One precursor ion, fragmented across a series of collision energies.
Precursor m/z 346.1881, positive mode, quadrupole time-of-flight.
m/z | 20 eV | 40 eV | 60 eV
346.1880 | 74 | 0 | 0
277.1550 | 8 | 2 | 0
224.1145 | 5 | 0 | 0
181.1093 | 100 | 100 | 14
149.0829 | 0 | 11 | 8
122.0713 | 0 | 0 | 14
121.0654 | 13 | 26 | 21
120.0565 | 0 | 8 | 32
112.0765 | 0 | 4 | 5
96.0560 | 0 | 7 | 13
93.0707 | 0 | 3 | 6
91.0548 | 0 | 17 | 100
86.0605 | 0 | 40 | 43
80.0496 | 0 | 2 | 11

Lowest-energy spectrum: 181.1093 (C8H13N4O+) on top. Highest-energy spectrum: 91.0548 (C7H7+) on top.
Q: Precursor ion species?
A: [M+H]+
Q: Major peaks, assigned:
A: 181.1093 C8H13N4O+; 149.0829 C7H9N4+; 122.0713 C6H8N3+; 121.0654 C8H9O+; 120.0565 C6H6N3+; 96.0560 C4H6N3+; 91.0548 C7H7+; 86.0605 C4H8NO+
Q: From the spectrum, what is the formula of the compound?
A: C17H23N5O3
Q: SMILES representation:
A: C1(OC)CC(c2ncn[nH]2)N(CC(=O)NCc2ccccc2OC)C1
Q: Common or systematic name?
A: 2-[(2S,4R)-4-methoxy-2-(1H-1,2,4-triazol-5-yl)pyrrolidin-1-yl]-N-[(2-methoxyphenyl)methyl]acetamide
